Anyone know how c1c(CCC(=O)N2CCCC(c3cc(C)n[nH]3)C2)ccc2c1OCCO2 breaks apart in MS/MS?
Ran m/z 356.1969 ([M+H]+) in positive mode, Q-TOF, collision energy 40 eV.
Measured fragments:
70.0653 38
95.0605 23
97.0763 175
137.1079 101
149.0603 318
149.1082 58
164.1189 47
166.1347 999
